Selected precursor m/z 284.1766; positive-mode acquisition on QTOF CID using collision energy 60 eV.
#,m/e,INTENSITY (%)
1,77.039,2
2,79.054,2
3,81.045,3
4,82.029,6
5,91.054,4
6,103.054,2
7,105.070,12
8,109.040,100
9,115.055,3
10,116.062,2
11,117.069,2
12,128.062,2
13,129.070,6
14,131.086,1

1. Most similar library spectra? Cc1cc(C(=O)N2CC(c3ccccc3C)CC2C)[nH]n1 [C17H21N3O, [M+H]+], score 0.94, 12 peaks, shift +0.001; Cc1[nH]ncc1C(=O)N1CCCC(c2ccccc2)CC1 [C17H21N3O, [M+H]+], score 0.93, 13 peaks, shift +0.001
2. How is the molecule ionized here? [M+H]+
3. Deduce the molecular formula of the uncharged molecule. C17H21N3O
4. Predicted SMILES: Cc1ccc(C2CCN(C(=O)c3cnn(C)c3)CC2)cc1
5. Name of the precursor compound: 1-(1-methyl-1H-pyrazole-4-carbonyl)-4-(4-methylphenyl)piperidine
